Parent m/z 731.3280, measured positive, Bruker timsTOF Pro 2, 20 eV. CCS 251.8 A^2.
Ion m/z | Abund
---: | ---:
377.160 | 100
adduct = [2M+Na]+
formula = C19H22N4O3
